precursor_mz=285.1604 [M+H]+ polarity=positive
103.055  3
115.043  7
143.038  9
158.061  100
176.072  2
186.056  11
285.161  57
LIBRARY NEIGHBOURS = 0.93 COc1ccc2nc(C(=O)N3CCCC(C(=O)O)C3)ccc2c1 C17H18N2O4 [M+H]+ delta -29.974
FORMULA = C17H20N2O2
FRAGMENTS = 186.056 C11H8NO2+, 158.061 C10H8NO+, 143.038 C9H5NO+
SMILES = COc1ccc2nc(C(=O)N3CCCC(C)C3)ccc2c1
INSTRUMENT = Bruker timsTOF Pro 2
COLLISION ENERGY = 20/40/60 eV combined
CCS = 168.7
